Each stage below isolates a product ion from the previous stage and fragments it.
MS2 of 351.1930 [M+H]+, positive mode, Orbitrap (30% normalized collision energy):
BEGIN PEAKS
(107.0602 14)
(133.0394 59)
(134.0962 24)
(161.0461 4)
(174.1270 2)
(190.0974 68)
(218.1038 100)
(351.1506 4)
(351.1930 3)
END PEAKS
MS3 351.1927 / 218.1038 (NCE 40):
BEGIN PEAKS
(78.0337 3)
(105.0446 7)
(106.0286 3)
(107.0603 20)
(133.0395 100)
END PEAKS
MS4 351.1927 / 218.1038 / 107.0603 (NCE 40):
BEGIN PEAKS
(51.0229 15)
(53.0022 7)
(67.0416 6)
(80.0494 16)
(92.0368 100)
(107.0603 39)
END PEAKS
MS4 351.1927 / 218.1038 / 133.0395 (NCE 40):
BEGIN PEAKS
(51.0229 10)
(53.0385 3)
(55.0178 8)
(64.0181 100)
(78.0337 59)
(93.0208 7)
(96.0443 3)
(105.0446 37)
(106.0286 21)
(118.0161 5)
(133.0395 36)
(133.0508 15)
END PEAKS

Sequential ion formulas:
C19H23N6O+, minus C9H11N gives C10H12N5O+, minus C4H5N3O gives C6H7N2+
What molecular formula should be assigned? C19H22N6O. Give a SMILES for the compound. CC(CNC(=O)c1cnc2c(c1)nnn2C)N1CCc2ccccc2C1.
